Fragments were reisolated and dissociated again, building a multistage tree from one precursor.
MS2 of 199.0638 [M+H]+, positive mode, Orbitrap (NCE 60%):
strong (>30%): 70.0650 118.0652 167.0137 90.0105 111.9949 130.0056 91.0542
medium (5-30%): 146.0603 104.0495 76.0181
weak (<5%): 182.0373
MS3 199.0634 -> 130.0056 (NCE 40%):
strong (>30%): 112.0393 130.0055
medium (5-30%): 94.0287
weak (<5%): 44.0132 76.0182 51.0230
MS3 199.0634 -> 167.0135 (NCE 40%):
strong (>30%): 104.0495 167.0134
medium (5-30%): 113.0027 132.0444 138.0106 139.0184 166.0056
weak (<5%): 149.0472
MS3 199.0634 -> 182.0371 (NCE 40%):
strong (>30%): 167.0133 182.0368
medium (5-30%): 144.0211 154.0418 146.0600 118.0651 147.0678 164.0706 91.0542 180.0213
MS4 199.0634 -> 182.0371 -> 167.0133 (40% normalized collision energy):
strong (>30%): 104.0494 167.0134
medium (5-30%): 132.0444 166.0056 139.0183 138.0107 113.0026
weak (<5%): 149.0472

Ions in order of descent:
C9H12ClN2O+ -(C4H7N)-> C5H5ClNO+
C9H12ClN2O+ -(CH6N)-> C8H6ClNO+
C9H12ClN2O+ -(H3N)-> C9H9ClNO+ -(CH3)-> C8H6ClNO+
Which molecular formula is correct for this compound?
C9H11ClN2O
Structure, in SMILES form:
Clc1ccc(OCC2CCN2)cn1
Identify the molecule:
Tebanicline
